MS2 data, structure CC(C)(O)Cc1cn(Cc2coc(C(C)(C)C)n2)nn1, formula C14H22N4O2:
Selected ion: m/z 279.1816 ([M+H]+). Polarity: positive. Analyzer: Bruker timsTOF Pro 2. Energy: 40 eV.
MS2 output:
[69.071,69] [70.078,26] [80.050,34] [82.029,1000] [93.070,58] [96.045,189] [108.081,36] [110.097,176] [120.082,25] [138.092,590]
Ion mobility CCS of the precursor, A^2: 171.3
